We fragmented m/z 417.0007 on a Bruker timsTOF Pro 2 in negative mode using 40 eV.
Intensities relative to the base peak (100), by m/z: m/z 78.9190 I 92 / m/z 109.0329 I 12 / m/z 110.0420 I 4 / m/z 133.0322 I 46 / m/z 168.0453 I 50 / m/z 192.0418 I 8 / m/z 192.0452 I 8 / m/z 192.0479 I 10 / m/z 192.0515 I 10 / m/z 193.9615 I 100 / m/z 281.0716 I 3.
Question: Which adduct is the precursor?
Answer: [M-H]-
Question: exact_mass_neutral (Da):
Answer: 418.0077
Question: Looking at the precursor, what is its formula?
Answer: C17H11BrFN4O3-
Question: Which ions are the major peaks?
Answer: 110.0420 C6H5FN-, 109.0329 C6H4FN-, 78.9190 Br-
Question: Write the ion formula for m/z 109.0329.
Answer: C6H4FN-
Question: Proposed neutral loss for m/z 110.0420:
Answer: C11H6BrN3O3
Question: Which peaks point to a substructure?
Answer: 78.9190 = bromide
Question: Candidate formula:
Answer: C17H12BrFN4O3
Question: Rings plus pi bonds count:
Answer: 13
Question: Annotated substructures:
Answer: ester; amide; methoxy; benzene ring; aryl fluoride; aryl bromide
Question: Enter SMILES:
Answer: COC(=O)c1cc(NC(=O)c2cn(-c3cccc(Br)c3)nn2)ccc1F
